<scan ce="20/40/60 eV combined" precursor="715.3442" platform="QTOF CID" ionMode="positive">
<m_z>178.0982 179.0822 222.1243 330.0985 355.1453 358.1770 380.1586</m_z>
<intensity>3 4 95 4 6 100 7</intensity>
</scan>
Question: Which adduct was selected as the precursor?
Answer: [2M+H]+
Question: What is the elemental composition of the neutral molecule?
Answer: C19H23N3O4
Question: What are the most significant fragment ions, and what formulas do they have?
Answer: 358.1770 C19H24N3O4+; 222.1243 C11H16N3O2+; 179.0822 C9H11N2O2+
Question: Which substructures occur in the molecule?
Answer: amide, methoxy, benzene ring, pyrazole
Question: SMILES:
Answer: COc1ccc2c(c1)CN(C(=O)c1n[nH]c3c1CC(C)OC3C)CCO2
